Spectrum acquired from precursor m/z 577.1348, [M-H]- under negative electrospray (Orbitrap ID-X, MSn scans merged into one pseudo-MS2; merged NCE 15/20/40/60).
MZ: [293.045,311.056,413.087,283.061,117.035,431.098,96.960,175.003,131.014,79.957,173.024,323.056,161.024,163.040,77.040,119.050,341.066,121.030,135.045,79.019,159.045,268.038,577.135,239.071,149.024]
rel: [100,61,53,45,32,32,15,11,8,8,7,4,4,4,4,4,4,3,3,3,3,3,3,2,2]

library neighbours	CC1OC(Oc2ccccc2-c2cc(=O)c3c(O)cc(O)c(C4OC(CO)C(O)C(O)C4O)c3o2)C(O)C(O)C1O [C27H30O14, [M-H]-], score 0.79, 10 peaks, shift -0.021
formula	C30H26O12
fragments	413.087 C21H17O9-, 311.056 C17H11O6-, 293.045 C17H9O5-
np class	Shikimates and Phenylpropanoids / Flavonoids / Flavones
name	Vitexin 2''-O-p-coumarate
smiles	O=C(C=Cc1ccc(O)cc1)OC1C(c2c(O)cc(O)c3c(=O)cc(-c4ccc(O)cc4)oc23)OC(CO)C(O)C1O
main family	Fabaceae
